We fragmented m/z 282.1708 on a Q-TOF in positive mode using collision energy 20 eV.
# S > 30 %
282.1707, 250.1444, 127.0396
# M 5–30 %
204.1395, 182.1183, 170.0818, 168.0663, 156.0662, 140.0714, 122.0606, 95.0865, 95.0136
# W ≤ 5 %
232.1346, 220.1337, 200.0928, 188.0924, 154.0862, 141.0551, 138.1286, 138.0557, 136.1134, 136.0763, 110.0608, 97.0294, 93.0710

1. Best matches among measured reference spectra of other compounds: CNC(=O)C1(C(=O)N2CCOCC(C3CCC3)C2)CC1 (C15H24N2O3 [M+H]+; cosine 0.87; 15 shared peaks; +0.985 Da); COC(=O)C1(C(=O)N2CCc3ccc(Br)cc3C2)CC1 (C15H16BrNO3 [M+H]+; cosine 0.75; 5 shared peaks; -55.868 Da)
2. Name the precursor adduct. [M+H]+
3. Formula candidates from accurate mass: C16H19N5 (-1.9 ppm), C15H23NO4 (+2.9 ppm), C10H24ClN5O2 (+5.9 ppm), C10H21F2N5O2 (-10.0 ppm); 14 CHNOPSFCl formulas within 10 ppm
4. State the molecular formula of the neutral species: C15H23NO4
5. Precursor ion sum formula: C15H24NO4+
6. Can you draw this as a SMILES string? C1CC1(C(=O)OC)C(=O)N1CCOCC(C2CCC2)C1
